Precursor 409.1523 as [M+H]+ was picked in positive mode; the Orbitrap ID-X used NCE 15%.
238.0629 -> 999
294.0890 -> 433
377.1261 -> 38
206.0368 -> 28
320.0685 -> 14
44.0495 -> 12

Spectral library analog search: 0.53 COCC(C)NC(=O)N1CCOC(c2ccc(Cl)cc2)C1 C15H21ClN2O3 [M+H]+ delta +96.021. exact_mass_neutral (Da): 408.1452. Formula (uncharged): C20H25ClN2O5. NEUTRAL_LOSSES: CH4O (methanol) to 377.1261. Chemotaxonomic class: Hydropyridines. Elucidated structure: CCOC(=O)C1=C(COCCN)NC(C)=C(C(=O)OC)C1c1ccccc1Cl. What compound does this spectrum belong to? Levamlodipine.
